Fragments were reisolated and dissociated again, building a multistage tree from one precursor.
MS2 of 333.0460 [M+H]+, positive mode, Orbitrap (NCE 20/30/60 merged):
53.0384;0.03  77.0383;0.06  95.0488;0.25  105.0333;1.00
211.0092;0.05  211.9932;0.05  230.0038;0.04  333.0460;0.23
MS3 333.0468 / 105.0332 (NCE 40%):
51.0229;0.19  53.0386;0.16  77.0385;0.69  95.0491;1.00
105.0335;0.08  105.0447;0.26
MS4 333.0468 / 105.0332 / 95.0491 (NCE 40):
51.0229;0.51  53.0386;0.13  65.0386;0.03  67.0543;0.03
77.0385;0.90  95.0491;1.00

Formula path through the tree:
C16H14ClN2O2S+, minus C9H9ClN2OS gives C7H5O+
{"formula": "C16H13ClN2O2S", "smiles": "O=C(c1ccccc1)N1CC(O)N(c2ccc(Cl)cc2)C1=S"}
